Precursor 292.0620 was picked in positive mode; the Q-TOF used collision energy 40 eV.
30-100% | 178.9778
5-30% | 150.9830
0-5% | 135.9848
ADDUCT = [M+H-NH3]+
FORMULA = C12H15F3N2O2S
FRAGMENTS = 178.9778 C6H2F3OS+, 150.9830 C5H2F3S+
GROUPS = amide; thiophene; trifluoromethyl
SMILES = CC(C)(C)C(NC(=O)c1cscc1C(F)(F)F)C(N)=O
NAME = (2S)-3,3-dimethyl-2-{[4-(trifluoromethyl)thiophen-3-yl]formamido}butanamide
